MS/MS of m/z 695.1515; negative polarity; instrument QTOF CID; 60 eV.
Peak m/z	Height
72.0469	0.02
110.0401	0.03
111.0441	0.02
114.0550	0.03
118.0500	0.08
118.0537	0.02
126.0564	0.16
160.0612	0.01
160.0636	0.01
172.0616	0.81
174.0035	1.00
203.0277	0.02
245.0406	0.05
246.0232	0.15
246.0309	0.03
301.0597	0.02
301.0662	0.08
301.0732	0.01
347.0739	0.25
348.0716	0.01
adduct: [2M-H]-
neutral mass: 348.0791
formula: C13H17FN2O6S
smiles: CC(O)(CNC(=O)CCNS(=O)(=O)c1ccc(F)cc1)C(=O)O
